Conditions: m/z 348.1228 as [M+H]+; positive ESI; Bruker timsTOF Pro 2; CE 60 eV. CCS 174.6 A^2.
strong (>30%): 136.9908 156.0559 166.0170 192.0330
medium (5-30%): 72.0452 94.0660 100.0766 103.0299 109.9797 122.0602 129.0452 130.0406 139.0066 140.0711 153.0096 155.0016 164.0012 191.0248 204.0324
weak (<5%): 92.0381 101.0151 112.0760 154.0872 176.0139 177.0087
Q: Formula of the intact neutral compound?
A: C16H18ClN5O2
Q: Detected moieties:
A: amide; lactam; nitrile; pyridine; aryl chloride
Q: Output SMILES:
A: CN(C)C(=O)C1CC(=O)N(C2CN(c3ncc(C#N)cc3Cl)C2)C1
